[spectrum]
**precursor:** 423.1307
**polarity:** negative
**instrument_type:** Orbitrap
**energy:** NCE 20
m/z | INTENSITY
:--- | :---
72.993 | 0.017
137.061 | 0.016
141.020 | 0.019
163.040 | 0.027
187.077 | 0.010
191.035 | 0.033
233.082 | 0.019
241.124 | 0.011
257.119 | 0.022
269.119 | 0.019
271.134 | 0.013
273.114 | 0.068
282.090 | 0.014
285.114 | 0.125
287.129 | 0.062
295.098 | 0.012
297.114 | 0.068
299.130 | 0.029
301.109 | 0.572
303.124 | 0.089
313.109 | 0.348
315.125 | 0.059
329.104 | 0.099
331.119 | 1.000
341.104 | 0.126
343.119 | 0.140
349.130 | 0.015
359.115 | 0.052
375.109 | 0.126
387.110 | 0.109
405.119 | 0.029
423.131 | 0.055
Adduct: [M-H]-
Neutral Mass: 424.1369
Formula: C20H24O10
Rdbe: 9
Np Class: Terpenoids; Triterpenoids; Quassinoids
Groups: lactone; ketone; alcohol; epoxide
Smiles: CC1=CC(=O)C(O)C2(C)C1CC1OC(=O)C(O)C3(O)C4(CO4)C(O)C4(O)OCC13C42
Name: Pasakbumin b
